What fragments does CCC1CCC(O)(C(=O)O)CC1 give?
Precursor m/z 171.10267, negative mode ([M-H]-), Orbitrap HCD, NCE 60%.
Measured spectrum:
69.03431 = 68% <C4H5O->; 123.08136 = 100% <C8H11O->; 125.09685 = 23% <C8H13O->
